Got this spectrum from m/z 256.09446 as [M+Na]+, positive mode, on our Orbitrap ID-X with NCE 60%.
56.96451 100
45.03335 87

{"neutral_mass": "233.1052", "formula": "C13H15NO3", "precursor_ion": "C13H15NNaO3+", "smiles": "O=C(O)C(c1ccccc1)N1CCCCC1=O"}
